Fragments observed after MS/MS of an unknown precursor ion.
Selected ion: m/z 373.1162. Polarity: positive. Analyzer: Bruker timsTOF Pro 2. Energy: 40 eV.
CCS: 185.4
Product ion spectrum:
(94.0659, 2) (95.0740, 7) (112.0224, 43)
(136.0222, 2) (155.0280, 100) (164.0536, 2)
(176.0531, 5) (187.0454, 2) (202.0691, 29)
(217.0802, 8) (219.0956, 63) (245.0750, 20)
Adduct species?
[M+H]+
Neutral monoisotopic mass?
372.1079
Precursor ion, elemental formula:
C18H21N4OS2+
Give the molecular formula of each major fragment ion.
219.0956 C12H15N2S+, 155.0280 C6H7N2OS+, 112.0224 C5H6NS+
What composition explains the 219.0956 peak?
C12H15N2S+
Deduce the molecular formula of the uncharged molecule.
C18H20N4OS2
Canonical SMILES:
O=C(NCCc1nccs1)N1CCC(c2nc3ccccc3s2)CC1
